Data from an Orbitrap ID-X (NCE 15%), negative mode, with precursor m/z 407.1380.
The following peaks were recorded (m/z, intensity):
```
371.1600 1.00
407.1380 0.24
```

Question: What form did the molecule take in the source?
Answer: [M+Cl]-
Question: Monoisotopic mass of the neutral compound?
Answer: 372.1685
Question: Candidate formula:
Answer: C20H24N2O5
Question: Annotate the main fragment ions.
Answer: 371.1600 C20H23N2O5-
Question: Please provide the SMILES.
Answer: O(C)c1cc(C(=O)Nc2cccc(OCC(=O)N(C)C)c2)cc(OC)c1C
